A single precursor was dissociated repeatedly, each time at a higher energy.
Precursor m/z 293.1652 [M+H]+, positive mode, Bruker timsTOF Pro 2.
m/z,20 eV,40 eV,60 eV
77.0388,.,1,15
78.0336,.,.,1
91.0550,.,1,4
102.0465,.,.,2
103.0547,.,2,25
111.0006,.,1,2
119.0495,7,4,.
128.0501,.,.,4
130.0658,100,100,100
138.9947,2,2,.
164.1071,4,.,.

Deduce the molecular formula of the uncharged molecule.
C19H20N2O
Resolved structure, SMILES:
CCN(Cc1ccc2[nH]ccc2c1)C(=O)c1ccccc1C
